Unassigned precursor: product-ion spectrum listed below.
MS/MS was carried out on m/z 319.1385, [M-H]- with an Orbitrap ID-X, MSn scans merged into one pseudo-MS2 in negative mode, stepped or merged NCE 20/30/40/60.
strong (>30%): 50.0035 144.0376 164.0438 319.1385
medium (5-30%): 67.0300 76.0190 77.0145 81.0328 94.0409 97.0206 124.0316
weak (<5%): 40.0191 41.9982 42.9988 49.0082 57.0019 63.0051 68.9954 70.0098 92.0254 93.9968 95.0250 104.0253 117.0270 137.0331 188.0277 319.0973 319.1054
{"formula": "C13H19F3N4O2", "rdbe": "5", "groups": "urea, pyrazole, trifluoromethyl", "smiles": "CC1(C)CC(NC(=O)Nc2cnn(CC(F)(F)F)c2)CCO1"}
